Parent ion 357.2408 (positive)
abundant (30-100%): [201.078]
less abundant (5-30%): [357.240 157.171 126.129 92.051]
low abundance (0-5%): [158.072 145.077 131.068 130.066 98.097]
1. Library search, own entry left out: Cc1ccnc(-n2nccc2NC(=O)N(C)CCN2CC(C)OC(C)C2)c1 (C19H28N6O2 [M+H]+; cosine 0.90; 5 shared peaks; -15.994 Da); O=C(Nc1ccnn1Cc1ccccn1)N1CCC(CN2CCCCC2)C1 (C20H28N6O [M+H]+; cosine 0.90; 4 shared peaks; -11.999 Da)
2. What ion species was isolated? [M+H]+
3. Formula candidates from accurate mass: C17H33N4O2P (-1.7 ppm), C19H28N6O (+3.0 ppm), C19H36N2S2 (+4.3 ppm), C16H34F2N2O2S (+7.3 ppm), C12H33N6O4P (+9.6 ppm); 26 CHNOPSFCl formulas within 10 ppm
4. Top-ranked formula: C19H28N6O
5. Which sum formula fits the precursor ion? C19H29N6O+
6. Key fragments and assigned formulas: 201.078 C10H9N4O+; 157.171 C9H21N2+; 126.129 C8H16N+; 98.097 C6H12N+; 92.051 C6H6N+
7. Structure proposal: c1(C)ccnc(-n2nccc2NC(=O)N(C)CCC2CCCCN2C)c1
8. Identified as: 1-methyl-1-[2-(1-methylpiperidin-2-yl)ethyl]-3-[1-(4-methylpyridin-2-yl)-1H-pyrazol-5-yl]urea
9. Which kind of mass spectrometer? Bruker timsTOF Pro 2
10. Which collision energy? 20/40/60 eV combined
11. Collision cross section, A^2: 189.3
